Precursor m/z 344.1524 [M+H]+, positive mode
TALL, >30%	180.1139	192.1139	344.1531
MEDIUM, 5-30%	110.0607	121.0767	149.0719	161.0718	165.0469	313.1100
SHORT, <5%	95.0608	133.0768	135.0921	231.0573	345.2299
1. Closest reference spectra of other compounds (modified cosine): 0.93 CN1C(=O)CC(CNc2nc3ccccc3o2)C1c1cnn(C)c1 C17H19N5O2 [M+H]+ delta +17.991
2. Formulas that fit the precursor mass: C11H26ClN5O3S (+1.9 ppm), C17H18FN5O2 (+2.0 ppm), C14H24F3NO3S (+6.5 ppm), C20H25NS2 (+6.6 ppm), C10H23F2N7S2 (+7.8 ppm); 51 CHNOPSFCl formulas within 10 ppm
3. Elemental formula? C17H18FN5O2
4. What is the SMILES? C1(CNc2nc3cc(F)ccc3o2)CC(=O)N(C)C1c1cnn(C)c1
5. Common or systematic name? (4S,5R)-4-{[(5-fluoro-1,3-benzoxazol-2-yl)amino]methyl}-1-methyl-5-(1-methyl-1H-pyrazol-4-yl)pyrrolidin-2-one
6. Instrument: Bruker timsTOF Pro 2
7. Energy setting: 20 eV
8. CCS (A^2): 181.3
